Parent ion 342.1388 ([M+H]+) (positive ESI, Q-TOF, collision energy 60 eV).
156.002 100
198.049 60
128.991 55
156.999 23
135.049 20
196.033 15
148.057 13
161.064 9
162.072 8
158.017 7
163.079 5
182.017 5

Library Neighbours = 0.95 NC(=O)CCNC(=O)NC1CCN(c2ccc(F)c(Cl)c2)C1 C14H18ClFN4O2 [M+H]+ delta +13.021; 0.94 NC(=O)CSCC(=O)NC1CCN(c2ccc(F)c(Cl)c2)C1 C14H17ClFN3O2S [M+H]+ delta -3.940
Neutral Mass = 341.1306
Candidate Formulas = C18H25Cl2NO (+0.6 ppm), C17H19N5OS (+1.4 ppm), C16H21ClFN3O2 (+2.6 ppm), C13H22ClF6N (-8.7 ppm); 55 CHNOPSFCl formulas within 10 ppm
Formula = C16H21ClFN3O2
Fragments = 198.049 C10H10ClFN+; 196.033 C10H8ClFN+; 156.002 C7H4ClFN+; 135.049 C8H6FN+; 128.991 C6H3ClF+
Smiles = O=C(NC1CCOCC1)NC1CCN(c2ccc(F)c(Cl)c2)C1
